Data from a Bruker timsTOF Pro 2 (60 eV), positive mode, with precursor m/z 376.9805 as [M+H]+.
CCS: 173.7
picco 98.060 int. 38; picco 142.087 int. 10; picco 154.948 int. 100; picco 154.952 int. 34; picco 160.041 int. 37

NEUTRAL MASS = 375.9729
FORMULA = C12H13BrN2O5S
FRAGMENTS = 154.948 C6H4Br+; 98.060 C5H8NO+
SMILES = CN1CC(NS(=O)(=O)c2ccc(C(=O)O)cc2Br)CC1=O
